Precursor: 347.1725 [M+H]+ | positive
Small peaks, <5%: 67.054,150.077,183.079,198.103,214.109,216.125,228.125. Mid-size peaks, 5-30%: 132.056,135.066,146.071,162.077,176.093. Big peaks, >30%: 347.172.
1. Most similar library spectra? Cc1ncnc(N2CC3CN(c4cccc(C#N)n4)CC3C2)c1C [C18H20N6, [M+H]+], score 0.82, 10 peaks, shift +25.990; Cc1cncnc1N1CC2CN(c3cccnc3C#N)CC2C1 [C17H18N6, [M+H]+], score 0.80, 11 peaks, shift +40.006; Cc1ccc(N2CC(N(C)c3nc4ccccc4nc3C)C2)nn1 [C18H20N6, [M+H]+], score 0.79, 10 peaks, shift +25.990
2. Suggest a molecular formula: C18H18N8
3. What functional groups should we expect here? nitrile, pyridine, pyrrolidine, imidazole, pyrimidine
4. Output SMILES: Cn1cnc2c(N3CC4CN(c5ncccc5C#N)CC4C3)ncnc21
5. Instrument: Orbitrap ID-X
6. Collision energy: NCE 20/60 merged
